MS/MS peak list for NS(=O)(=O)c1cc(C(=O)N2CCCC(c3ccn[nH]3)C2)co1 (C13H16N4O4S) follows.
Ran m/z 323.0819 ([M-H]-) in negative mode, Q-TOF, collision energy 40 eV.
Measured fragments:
```
77.9662 ... 0.25 (NO2S-)
81.0460 ... 0.03 (C4H5N2-)
110.0251 ... 0.09 (C5H4NO2-)
121.0766 ... 0.22 (C7H9N2-)
125.0357 ... 0.03
133.0769 ... 0.05 (C8H9N2-)
148.0875 ... 0.12 (C8H10N3-)
150.1035 ... 1.00 (C8H12N3-)
174.1032 ... 0.02 (C10H12N3-)
176.0827 ... 0.04 (C9H10N3O-)
202.0984 ... 0.13 (C11H12N3O-)
204.1141 ... 0.06 (C11H14N3O-)
216.1145 ... 0.08 (C12H14N3O-)
244.1094 ... 0.51 (C13H14N3O2-)
```
